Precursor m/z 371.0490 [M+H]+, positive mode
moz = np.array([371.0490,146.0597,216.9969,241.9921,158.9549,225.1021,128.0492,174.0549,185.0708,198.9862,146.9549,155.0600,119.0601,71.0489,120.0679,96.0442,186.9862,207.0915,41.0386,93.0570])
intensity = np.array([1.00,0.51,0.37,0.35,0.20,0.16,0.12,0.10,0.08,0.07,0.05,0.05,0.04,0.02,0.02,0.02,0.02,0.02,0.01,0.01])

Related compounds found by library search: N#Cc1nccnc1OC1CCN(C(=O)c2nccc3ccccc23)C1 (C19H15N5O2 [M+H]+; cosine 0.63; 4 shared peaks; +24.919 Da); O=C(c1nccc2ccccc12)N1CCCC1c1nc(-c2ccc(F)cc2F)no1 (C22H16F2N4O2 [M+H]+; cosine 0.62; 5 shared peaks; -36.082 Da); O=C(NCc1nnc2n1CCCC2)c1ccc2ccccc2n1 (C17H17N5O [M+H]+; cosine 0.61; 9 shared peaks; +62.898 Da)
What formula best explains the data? C17H15BrN4O
Product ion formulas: 241.9921 C8H9BrN3O+, 225.1021 C14H13N2O+, 198.9862 C7H8BrN2+, 185.0708 C11H9N2O+, 158.9549 C4H4BrN2+, 155.0600 C10H7N2+, 146.9549 C3H4BrN2+, 128.0492 C9H6N+
Which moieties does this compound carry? amide; benzene ring; pyridine; pyrazole; aryl bromide
Connectivity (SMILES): O=C(c1ccc2ccccc2n1)N1CC(Cn2cc(Br)cn2)C1
Which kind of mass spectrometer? Orbitrap ID-X
Which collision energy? NCE 20/45/60 merged
